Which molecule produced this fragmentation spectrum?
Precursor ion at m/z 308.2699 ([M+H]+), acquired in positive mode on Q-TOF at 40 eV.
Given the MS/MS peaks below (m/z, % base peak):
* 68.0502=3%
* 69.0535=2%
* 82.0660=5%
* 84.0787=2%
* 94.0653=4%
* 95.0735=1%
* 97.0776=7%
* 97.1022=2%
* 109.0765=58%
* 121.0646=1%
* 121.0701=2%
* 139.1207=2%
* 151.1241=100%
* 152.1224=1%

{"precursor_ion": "C18H34N3O+", "formula": "C18H33N3O", "smiles": "CCCn1nc(C)c(CNCC2CCOC2C(C)(C)C)c1C"}
